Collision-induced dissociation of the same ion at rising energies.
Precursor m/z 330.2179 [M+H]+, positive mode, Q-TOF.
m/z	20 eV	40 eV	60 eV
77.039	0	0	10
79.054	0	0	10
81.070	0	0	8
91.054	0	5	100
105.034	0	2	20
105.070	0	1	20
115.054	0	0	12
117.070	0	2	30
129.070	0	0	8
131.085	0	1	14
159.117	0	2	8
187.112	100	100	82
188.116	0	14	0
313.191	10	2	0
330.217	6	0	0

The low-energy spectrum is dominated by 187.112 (C13H15O+), the high-energy spectrum by 91.054 (C7H7+).
Formula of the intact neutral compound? C19H27N3O2. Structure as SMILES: NC(=O)N1CCC(NC(=O)c2ccc(C3CCCCC3)cc2)CC1.
